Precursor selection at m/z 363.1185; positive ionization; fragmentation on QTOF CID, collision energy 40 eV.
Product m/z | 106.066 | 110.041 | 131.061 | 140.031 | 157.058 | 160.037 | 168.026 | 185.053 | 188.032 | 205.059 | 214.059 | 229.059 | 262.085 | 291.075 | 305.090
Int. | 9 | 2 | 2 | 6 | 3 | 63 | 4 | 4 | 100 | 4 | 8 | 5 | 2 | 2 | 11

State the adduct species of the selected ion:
[M+H]+
Which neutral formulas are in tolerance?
C13H22F3O6P (+1.7 ppm), C16H13F3N6O (+2.6 ppm), C14H25ClF2O4S (-4.9 ppm), C17H18F4O4 (-8.0 ppm); 116 CHNOPSFCl formulas within 10 ppm
Best-fit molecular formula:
C16H13F3N6O
Structure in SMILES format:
Cc1nc(C(F)(F)F)ccc1C(=O)NC(c1ccccc1)c1nnn[nH]1
Best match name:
2-methyl-N-[phenyl(1H-1,2,3,4-tetrazol-5-yl)methyl]-6-(trifluoromethyl)pyridine-3-carboxamide
